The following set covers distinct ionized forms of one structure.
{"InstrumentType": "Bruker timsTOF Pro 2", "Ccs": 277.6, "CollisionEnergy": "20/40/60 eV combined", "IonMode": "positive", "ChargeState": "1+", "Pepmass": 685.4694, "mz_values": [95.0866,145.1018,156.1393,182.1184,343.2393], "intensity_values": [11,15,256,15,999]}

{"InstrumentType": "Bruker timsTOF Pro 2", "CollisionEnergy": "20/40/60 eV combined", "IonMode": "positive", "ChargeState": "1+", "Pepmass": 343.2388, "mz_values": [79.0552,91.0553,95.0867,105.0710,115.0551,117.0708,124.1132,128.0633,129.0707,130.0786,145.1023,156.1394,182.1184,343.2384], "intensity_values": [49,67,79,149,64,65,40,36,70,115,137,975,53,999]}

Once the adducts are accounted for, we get 342.2311 from 685.4694 as [2M+H]+; 342.2315 from 343.2388 as [M+H]+.
- Write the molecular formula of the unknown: C21H30N2O2
- Can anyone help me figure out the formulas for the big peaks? from the [M+H]+ precursor, 156.1394 C9H18NO+; 145.1023 C11H13+; 130.0786 C10H10+; 105.0710 C8H9+; 95.0867 C7H11+
- Compound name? 3-cyclobutyl-3-(methoxymethyl)-N-[(1r,3r)-3-(2-methylphenyl)cyclobutyl]azetidine-1-carboxamide
- Please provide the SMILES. COCC1(C2CCC2)CN(C(=O)NC2CC(c3ccccc3C)C2)C1
